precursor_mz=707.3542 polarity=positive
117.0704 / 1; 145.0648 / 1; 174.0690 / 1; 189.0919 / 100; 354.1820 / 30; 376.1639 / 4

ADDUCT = [2M+H]+
NEUTRAL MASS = 353.1739
FORMULA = C20H23N3O3
SMILES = Cn1cc(C2CC2C(=O)NC(c2ccc3c(c2)OCCO3)C2CC2)cn1
INSTRUMENT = Bruker timsTOF Pro 2
COLLISION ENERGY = stepped 20/40/60 eV
CCS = 270.8
